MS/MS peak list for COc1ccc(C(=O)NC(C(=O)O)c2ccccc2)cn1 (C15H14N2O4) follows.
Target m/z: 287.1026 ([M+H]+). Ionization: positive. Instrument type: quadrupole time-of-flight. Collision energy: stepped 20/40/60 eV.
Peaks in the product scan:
|m/z|abundance|ion|
|---:|---:|---:|
|78.034|4|C5H4N+|
|91.055|2|C7H7+|
|106.029|3|C6H4NO+|
|106.066|2|C7H8N+|
|108.045|9|C6H6NO+|
|109.052|8|C6H7NO+|
|122.025|7|C6H4NO2+|
|136.040|6|C7H6NO2+|
|138.055|6|C7H8NO2+|
|153.066|18|C7H9N2O2+|
|163.051|27|C8H7N2O2+|
|181.053|4||
|196.076|3|C13H10NO+|
|197.073|2|C12H9N2O+|
|198.080|3|C12H10N2O+|
|209.060|2||
|226.075|5|C13H10N2O2+|
|241.098|53|C14H13N2O2+|
|243.113|4|C14H15N2O2+|
|287.104|100|C15H15N2O4+|
CCS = 171.2
